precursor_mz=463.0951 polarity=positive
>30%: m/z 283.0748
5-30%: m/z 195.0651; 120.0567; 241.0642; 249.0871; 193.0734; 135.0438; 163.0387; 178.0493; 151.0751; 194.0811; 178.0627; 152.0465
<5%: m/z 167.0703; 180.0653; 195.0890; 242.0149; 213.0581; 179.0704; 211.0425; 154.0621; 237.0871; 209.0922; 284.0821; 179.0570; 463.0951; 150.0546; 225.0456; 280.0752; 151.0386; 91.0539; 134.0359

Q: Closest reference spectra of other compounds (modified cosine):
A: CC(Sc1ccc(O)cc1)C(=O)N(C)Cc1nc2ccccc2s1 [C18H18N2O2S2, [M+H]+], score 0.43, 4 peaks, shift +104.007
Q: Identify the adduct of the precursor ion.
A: [M+H]+
Q: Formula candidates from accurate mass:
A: C19H19ClN6O4S (+0.3 ppm), C30H16F2OS (-2.5 ppm), C22H23ClF4S2 (+2.7 ppm), C12H15F5N8O4S (+4.6 ppm); 208 CHNOPSFCl formulas within 5 ppm
Q: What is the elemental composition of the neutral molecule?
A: C19H19ClN6O4S
Q: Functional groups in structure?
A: amide, methoxy, thioether, benzene ring, aryl chloride
Q: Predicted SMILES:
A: COc1ccc(C=NNC(=O)CSc2nnnn2-c2ccc(Cl)cc2)c(OC)c1OC
Q: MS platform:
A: Orbitrap ID-X
Q: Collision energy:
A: stepped or merged NCE 15/20/60
